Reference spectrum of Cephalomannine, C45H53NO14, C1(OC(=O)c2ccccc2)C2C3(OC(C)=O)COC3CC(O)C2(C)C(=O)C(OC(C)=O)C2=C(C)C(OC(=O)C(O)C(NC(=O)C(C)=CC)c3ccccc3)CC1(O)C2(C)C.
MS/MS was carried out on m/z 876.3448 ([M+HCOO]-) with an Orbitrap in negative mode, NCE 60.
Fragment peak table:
121.029   100; 165.092   10; 319.153   45
